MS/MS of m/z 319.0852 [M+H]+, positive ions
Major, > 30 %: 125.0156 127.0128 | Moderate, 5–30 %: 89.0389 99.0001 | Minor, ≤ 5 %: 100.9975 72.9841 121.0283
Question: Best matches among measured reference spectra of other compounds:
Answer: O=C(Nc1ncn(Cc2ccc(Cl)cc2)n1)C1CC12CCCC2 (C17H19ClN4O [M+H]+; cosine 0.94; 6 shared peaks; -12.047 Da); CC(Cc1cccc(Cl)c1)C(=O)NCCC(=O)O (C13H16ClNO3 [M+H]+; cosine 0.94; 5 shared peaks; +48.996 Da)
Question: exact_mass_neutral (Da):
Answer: 318.0771
Question: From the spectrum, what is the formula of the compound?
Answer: C16H15ClN2O3
Question: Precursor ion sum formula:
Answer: C16H16ClN2O3+
Question: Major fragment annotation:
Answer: 125.0156 C7H6Cl+, 89.0389 C7H5+
Question: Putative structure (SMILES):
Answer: C(=O)(COc1ccccc1C(N)=O)NCc1cccc(Cl)c1
Question: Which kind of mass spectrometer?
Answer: Bruker timsTOF Pro 2
Question: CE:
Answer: 60 eV
Question: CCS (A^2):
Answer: 173.5
